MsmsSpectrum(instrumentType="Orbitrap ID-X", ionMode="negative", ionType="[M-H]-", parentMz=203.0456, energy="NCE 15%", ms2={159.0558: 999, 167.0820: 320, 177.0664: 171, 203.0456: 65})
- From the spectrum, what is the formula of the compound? C10H8N2O3
- Label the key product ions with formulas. 159.0558 C9H7N2O-
- Determine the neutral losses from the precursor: CO2 (carbon dioxide) to 159.0558
- Which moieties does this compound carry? carboxylic acid; benzene ring; pyrimidine
- Report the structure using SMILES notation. O=C(O)Cn1cnc2ccccc2c1=O
